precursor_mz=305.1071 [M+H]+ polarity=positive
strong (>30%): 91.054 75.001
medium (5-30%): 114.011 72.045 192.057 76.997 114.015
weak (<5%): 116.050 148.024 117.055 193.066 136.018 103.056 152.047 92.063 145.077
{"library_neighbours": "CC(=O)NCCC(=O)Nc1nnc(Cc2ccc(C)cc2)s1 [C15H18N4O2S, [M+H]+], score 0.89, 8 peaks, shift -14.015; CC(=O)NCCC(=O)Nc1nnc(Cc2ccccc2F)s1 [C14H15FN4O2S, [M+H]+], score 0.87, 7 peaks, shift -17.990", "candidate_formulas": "C14H16N4O2S (+1.4 ppm), C11H23ClFO4P (-2.7 ppm), C8H21ClN4O4S (+8.6 ppm); 51 CHNOPSFCl formulas within 10 ppm", "formula": "C14H16N4O2S", "precursor_ion": "C14H17N4O2S+", "fragments": "114.011 C3H4N3S+; 91.054 C7H7+; 72.045 C3H6NO+", "diagnostic_ions": "91.054 = benzyl/tropylium", "rdbe": "9", "groups": "amide, benzene ring", "smiles": "O=C(C)NCCC(=O)Nc1nnc(Cc2ccccc2)s1", "name": "N-(5-benzyl-1,3,4-thiadiazol-2-yl)-3-acetamidopropanamide", "instrument": "Bruker timsTOF Pro 2", "collision_energy": "60 eV", "ccs": "171.1"}
